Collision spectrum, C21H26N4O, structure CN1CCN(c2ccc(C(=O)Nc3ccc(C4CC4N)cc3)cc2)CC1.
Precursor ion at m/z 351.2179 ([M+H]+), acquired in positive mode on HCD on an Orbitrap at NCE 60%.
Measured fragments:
58.0649:14[C3H8N+] 70.0648:5[C4H8N+] 98.0835:3[C5H10N2+] 105.0332:19[C7H5O+] 105.0696:5[C8H9+] 118.0412:2[C8H6O+] 118.0648:4[C8H8N+] 119.0727:2[C8H9N+] 120.0805:11[C8H10N+] 132.0442:3[C8H6NO+] 132.0806:4[C9H10N+] 146.0599:23[C9H8NO+] 175.1231:3[C11H15N2+] 203.1180:100[C12H15N2O+]
